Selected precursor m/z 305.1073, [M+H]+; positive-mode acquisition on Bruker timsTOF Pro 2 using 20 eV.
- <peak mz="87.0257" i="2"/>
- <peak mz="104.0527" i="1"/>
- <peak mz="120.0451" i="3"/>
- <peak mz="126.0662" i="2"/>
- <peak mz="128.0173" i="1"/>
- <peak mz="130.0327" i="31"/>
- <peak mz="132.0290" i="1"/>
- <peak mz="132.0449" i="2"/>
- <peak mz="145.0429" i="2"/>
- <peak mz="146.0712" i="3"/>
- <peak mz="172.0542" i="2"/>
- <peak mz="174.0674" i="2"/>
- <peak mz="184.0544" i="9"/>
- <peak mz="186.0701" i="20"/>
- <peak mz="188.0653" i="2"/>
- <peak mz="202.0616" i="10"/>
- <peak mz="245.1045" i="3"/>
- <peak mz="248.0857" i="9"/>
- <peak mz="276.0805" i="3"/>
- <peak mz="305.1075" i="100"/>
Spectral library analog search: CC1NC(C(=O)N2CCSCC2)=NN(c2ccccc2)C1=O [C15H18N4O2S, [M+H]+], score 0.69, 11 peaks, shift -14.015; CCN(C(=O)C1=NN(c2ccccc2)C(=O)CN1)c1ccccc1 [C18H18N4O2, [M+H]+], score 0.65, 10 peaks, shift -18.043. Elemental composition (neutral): C14H16N4O2S. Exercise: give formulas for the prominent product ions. 248.0857 C12H14N3OS+, 202.0616 C10H8N3O2+, 186.0701 C7H12N3OS+, 184.0544 C7H10N3OS+, 130.0327 C5H8NOS+. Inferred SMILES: c1ccccc1N1N=C(C(=O)N2CCSCC2)NCC1=O.
